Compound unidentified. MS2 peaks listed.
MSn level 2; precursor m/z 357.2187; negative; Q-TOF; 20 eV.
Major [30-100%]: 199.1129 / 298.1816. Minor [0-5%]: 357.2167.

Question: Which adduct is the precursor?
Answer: [M-H]-
Question: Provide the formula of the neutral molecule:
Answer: C21H30N2O3
Question: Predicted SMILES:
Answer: Cc1ccccc1C1(C(=O)N2CCCC(O)(CC(N)=O)C2)CCCCC1
